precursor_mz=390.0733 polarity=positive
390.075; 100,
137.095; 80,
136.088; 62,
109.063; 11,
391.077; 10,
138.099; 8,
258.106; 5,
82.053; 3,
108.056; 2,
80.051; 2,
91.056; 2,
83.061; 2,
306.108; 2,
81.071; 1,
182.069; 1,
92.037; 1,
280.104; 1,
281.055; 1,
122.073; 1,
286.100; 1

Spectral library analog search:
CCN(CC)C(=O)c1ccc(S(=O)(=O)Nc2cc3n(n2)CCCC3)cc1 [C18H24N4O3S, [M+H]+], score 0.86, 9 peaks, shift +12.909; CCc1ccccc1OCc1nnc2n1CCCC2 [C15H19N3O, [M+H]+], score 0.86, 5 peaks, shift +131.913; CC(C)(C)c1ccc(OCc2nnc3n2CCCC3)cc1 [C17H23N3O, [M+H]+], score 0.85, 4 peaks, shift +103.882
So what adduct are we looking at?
[M+H]+
What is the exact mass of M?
389.0657
Which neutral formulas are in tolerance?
C15H14F3N3O4S (+0.8 ppm), C15H17F2N3O3S2 (-4.9 ppm), C17H15N3O6S (-5.5 ppm); 179 CHNOPSFCl formulas within 10 ppm
What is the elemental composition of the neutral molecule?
C15H14F3N3O4S
Precursor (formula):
C15H15F3N3O4S+
Tentative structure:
O=C(O)c1ccc(S(=O)(=O)Nc2cc3n(n2)CCCC3)cc1C(F)(F)F
MS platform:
Bruker timsTOF Pro 2
Collision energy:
20/40/60 eV combined
CCS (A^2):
185.6
